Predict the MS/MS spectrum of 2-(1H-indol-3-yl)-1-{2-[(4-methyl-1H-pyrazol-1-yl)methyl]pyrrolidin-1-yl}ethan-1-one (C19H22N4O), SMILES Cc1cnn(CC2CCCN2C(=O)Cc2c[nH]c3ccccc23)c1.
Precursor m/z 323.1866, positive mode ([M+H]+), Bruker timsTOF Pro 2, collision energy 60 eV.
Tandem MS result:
77.0386 46
84.0807 217
103.0545 87
112.0759 66
128.0500 26
130.0655 999
158.0602 37
